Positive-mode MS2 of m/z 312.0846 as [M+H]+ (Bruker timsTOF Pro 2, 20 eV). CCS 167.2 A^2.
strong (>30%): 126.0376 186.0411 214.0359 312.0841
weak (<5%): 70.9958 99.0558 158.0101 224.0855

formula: C13H17N3O2S2
groups: amide; thioether; thiazole
smiles: CCc1nc(CSC(C)C(=O)Nc2cc(C)no2)cs1
